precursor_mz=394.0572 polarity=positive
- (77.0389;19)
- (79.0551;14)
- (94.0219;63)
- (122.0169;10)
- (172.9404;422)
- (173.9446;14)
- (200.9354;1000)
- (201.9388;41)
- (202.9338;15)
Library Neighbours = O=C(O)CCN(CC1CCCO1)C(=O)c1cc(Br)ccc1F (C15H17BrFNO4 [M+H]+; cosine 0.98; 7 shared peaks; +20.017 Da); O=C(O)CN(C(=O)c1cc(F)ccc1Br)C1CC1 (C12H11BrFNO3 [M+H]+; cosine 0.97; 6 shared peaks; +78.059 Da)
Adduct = [M+H]+
Neutral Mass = 393.0488
Formula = C17H17BrFN3O2
Fragments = 200.9354 C7H3BrFO+, 172.9404 C6H3BrF+, 94.0219 C6H3F+
Smiles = CCc1nnc(C23CCC2CCN3C(=O)c2ccc(Br)cc2F)o1
Instrument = Bruker timsTOF Pro 2
Collision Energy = 60 eV
Ccs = 182.9
